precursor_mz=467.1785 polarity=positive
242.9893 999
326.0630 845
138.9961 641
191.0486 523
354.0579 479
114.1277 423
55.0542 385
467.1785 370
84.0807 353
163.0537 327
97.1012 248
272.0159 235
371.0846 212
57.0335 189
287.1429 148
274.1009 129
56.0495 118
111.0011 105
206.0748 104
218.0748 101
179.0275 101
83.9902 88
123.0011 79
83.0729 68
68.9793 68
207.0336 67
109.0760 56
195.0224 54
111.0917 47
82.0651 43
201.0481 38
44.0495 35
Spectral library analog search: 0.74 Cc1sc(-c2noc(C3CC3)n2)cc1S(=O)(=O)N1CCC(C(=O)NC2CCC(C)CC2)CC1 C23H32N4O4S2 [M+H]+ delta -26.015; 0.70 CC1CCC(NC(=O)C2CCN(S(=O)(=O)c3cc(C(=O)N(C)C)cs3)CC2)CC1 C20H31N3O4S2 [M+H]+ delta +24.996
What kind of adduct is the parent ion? [M+H]+
Best-fit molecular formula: C21H30N4O4S2
Top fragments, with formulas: 354.0579 C14H16N3O4S2+; 326.0630 C13H16N3O3S2+; 242.9893 C8H7N2O3S2+; 191.0486 C6H11N2O3S+; 163.0537 C5H11N2O2S+; 114.1277 C7H16N+; 84.0807 C5H10N+; 55.0542 C4H7+
Notable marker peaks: 84.0807 = tetrahydropyridinium (piperidine type)
What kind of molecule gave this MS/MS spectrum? Piperidinecarboxylic acids and derivatives
Report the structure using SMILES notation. C1(C(=O)NC2CCC(C)CC2)CCCN(S(=O)(=O)c2cc(-c3noc(CC)n3)cs2)C1
Record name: 1-{[4-(5-ETHYL-1,2,4-OXADIAZOL-3-YL)THIOPHEN-2-YL]SULFONYL}-N-(4-METHYLCYCLOHEXYL)PIPERIDINE-3-CARBOXAMIDE
Instrument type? Orbitrap ID-X, MSn scans merged into one pseudo-MS2
Which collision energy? NCE 20/30/40/60 merged
